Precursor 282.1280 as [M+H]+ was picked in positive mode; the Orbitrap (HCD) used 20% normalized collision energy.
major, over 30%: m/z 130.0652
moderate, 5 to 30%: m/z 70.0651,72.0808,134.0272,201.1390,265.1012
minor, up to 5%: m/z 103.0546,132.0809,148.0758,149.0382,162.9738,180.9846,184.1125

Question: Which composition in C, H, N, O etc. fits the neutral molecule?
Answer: C13H19N3O2S
Question: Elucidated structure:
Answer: NC1c2ccccc2CC1NS(=O)(=O)N1CCCC1
